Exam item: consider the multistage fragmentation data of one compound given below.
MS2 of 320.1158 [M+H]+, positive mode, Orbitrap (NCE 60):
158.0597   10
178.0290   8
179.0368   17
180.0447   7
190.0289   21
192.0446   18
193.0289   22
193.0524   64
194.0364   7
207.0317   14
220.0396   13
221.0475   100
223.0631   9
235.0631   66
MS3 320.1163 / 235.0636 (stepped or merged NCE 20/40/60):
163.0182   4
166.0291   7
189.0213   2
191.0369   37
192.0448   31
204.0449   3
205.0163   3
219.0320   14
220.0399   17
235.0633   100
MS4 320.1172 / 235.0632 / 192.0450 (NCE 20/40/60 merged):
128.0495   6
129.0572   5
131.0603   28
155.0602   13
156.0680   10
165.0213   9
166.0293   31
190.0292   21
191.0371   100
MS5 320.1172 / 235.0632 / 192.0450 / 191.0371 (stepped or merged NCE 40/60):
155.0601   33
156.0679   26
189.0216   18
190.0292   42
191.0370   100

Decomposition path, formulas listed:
C16H19ClN3O2+, minus C4H7NO gives C12H12ClN2O+, minus C2H3O gives C10H9ClN2+, minus H gives C10H8ClN2+
FORMULA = C16H18ClN3O2
SMILES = COc1ccc2ncc(Cl)c(N(C)CC(=O)NC3CC3)c2c1
